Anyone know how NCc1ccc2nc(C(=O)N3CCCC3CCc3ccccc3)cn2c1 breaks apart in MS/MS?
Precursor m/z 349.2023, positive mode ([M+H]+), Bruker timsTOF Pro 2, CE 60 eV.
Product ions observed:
peakList <- data.frame(peak_mz = c(174.067, 119.061, 92.049, 146.071, 158.048, 78.034, 145.040, 91.054),
  int = c(100, 50, 33, 18, 11, 10, 9, 8))
Ion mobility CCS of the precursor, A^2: 181.1
